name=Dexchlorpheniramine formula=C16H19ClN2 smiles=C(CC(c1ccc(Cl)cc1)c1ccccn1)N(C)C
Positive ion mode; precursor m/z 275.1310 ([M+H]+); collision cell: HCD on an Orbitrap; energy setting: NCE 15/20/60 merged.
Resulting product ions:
118.0650(5); 125.0151(6); 167.0729(53); 180.0807(4); 201.0338(8); 202.0416(5); 230.0729(100); 275.1308(13)
